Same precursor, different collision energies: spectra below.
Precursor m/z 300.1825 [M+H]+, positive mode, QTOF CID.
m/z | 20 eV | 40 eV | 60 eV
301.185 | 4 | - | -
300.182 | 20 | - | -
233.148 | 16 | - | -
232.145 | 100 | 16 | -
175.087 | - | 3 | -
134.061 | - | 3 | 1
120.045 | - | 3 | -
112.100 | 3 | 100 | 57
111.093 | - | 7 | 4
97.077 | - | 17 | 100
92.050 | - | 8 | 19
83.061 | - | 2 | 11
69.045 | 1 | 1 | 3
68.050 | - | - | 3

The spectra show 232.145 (C13H18N3O+) as the strongest signal at low energy, with 97.077 (C5H9N2+) taking its place at high energy.
Fragments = 232.145 C13H18N3O+; 112.100 C6H12N2+; 97.077 C5H9N2+; 92.050 C6H6N+; 83.061 C4H7N2+
Formula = C16H21N5O
Smiles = CCN1CCN(C(=O)c2ncccc2C)CC1c1ncc[nH]1
Name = 1-ethyl-2-(1H-imidazol-2-yl)-4-(3-methylpyridine-2-carbonyl)piperazine
